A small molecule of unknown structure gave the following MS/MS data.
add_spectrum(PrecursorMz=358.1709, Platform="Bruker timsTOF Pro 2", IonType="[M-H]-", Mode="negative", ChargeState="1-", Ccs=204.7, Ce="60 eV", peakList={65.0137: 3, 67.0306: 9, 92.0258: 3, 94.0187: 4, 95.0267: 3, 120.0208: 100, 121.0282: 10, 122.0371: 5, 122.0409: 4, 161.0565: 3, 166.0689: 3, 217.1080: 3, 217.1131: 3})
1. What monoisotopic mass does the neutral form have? 359.1780
2. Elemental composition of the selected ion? C18H24N5OS-
3. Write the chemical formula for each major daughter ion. 217.1080 C11H13N4O-, 122.0371 C5H4N3O-, 121.0282 C5H3N3O-, 120.0208 C5H2N3O-, 67.0306 C3H3N2-, 65.0137 C3HN2-
4. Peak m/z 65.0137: C3HN2-
5. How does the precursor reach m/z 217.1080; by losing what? C7H11NS
6. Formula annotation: C18H25N5OS
7. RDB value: 9
8. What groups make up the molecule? amide, tertiary amine, piperidine, pyrazole, thiazole
9. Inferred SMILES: CCCc1nc(CN2CCC3(CC2)CC3NC(=O)c2cc[nH]n2)cs1
